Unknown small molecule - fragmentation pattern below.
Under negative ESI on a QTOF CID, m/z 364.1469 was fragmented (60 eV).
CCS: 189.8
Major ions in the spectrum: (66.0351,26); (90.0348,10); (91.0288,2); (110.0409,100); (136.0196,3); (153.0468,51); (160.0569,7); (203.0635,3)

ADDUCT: [M-H]-
NEUTRAL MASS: 365.1540
PRECURSOR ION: C21H19FN3O2-
FRAGMENTS: 203.0635 C11H8FN2O-, 153.0468 C7H6FN2O-, 110.0409 C6H5FN-, 90.0348 C6H4N-, 66.0351 C4H4N-
FORMULA: C21H20FN3O2
RDBE: 13
GROUPS: amide; benzene ring; aryl fluoride
SMILES: c1cc(NC(=O)c2cccn2C(C)Cc2ccccc2)cc(C(N)=O)c1F
